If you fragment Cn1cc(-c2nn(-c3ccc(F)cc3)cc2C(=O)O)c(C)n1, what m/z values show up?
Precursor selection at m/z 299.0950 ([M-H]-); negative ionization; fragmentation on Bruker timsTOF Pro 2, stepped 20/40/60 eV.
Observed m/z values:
**High** 199.0548 214.0788 255.1049 [C14H12FN4-]
**Mid** 172.0432
**Low** 165.0459 198.0470
